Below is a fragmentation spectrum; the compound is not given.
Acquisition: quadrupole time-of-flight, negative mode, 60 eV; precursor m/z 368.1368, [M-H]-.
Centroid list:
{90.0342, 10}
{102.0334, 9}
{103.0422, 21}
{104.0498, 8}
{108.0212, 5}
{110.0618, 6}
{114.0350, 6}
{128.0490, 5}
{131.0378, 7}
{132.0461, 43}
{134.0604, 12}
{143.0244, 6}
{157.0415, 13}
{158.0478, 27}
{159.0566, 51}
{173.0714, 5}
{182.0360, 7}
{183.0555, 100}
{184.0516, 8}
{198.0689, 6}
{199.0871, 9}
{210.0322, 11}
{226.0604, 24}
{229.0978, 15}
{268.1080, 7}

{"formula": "C18H19N5O4", "rdbe": "12", "groups": "carboxylic acid; amide; pyridine; pyrazole", "smiles": "CC(C)c1noc2nc(C3CC3)cc(C(=O)Nc3cnn(CC(=O)O)c3)c12"}
